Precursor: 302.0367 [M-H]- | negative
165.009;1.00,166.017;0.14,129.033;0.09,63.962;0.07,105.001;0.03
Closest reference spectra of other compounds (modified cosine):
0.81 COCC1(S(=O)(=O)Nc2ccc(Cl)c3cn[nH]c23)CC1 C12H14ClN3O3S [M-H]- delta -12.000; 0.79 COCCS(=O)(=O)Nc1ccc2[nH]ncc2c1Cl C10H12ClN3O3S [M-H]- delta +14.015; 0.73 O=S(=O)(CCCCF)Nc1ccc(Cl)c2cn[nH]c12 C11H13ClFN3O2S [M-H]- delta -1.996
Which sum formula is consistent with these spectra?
C11H14ClN3O3S
What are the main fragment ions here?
166.017 C7H5ClN3-, 105.001 C3H5O2S-, 63.962 O2S-
Inferred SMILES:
COC(C)CS(=O)(=O)Nc1cc(Cl)cc2cn[nH]c12
MS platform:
Orbitrap ID-X
CE:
NCE 60%
